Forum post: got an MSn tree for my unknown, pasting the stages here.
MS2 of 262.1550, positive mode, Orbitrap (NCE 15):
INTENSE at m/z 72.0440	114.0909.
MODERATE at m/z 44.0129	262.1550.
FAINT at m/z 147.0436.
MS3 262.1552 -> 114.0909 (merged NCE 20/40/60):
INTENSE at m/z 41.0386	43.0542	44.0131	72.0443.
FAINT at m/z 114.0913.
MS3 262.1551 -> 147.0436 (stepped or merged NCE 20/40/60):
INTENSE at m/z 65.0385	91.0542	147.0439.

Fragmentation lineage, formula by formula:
C14H20N3O2+ -(C8H8N2O)-> C6H12NO+
Adduct: [M+H]+
Formula: C14H19N3O2
Smiles: CC(C)N(CC)C(=O)NCc1noc2ccccc12
